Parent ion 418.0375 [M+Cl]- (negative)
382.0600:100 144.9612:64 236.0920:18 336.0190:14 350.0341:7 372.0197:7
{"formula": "C18H19Cl2NO4", "fragments": "382.0600 C18H18Cl2NO4-; 236.0920 C12H14NO4-; 144.9612 C6H3Cl2-", "class": "Hydropyridines", "groups": "ester; methoxy; benzene ring; aryl chloride", "smiles": "CCOC(=O)C1=C(C)NC(C)=C(C(=O)OC)C1c1cccc(Cl)c1Cl", "name": "felodipine", "instrument": "Orbitrap ID-X", "collision_energy": "NCE 15%"}
